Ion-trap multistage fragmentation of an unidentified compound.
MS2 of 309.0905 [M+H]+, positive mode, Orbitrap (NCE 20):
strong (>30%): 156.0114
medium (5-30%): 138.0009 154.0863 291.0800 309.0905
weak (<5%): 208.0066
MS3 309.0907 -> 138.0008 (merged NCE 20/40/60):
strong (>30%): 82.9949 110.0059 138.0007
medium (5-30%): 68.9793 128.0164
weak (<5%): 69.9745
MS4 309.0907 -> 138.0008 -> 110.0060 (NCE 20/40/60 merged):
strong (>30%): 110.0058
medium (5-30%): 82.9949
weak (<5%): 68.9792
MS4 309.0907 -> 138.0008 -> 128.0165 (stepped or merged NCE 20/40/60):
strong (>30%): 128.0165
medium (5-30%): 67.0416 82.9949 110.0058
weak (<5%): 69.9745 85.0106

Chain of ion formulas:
C14H17N2O4S+ -(C8H13NO3)-> C6H4NOS+ -(CO)-> C5H4NS+
FORMULA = C14H16N2O4S
SMILES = CCCCN1C(=O)CC(Sc2ncccc2C(=O)O)C1=O
